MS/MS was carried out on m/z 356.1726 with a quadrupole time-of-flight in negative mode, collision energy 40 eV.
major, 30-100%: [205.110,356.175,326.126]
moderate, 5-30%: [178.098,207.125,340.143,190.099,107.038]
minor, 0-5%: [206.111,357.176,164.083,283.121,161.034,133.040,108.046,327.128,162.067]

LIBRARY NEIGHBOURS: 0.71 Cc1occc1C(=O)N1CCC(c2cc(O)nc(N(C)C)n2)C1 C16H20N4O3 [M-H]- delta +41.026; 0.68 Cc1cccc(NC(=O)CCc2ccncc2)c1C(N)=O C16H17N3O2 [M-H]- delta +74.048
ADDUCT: [M-H]-
FORMULA: C18H23N5O3
FRAGMENTS: 340.143 C17H18N5O3-; 326.126 C16H16N5O3-; 207.125 C10H15N4O-; 205.110 C10H13N4O-; 178.098 C9H12N3O-
SMILES: COc1cncc(C(=O)N2CCC(c3cc(O)nc(N(C)C)n3)C2)c1C
